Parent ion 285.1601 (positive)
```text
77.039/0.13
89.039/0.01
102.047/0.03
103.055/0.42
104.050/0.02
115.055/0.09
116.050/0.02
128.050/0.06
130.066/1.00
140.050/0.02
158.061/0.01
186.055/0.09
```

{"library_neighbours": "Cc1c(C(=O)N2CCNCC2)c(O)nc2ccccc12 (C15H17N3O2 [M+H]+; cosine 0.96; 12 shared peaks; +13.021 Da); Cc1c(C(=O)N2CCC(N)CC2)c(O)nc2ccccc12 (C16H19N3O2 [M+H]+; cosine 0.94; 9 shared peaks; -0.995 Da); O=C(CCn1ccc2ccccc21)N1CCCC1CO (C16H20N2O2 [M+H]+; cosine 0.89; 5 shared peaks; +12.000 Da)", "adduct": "[M+H]+", "candidate_formulas": "C17H20N2O2 (+1.2 ppm), C11H26Cl2N4 (-2.2 ppm), C15H25O3P (-4.6 ppm), C7H21FN8OS (-5.2 ppm), C10H25N2O5P (+9.6 ppm); 24 CHNOPSFCl formulas within 10 ppm", "formula": "C17H20N2O2", "precursor_ion": "C17H21N2O2+", "groups": "amide, benzene ring, pyridine", "smiles": "Cc1c(C(=O)N(C)C2CC2(C)C)c(O)nc2ccccc12", "name": "N-(2,2-dimethylcyclopropyl)-2-hydroxy-N,4-dimethylquinoline-3-carboxamide", "instrument": "Bruker timsTOF Pro 2", "collision_energy": "60 eV", "ccs": "163.1"}
